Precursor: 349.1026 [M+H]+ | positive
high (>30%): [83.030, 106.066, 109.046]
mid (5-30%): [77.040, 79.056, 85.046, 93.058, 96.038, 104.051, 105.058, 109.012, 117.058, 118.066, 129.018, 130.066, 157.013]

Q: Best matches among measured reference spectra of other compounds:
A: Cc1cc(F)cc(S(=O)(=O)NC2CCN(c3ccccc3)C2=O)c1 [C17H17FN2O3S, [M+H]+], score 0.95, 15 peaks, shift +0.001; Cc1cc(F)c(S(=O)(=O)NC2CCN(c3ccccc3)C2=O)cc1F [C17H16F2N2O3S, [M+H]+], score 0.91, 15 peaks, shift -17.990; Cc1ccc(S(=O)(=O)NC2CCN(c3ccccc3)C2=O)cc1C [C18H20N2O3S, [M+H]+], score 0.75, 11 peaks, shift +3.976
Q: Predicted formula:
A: C17H17FN2O3S
Q: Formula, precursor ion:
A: C17H18FN2O3S+
Q: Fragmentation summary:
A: 157.013 C7H6FOS+; 129.018 C6H6FS+; 109.046 C7H6F+; 105.058 C7H7N+; 96.038 C6H5F+
Q: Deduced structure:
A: Cc1cccc(F)c1S(=O)(=O)NC1CCN(c2ccccc2)C1=O
Q: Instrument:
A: Bruker timsTOF Pro 2
Q: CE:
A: 60 eV
Q: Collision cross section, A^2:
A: 178.9
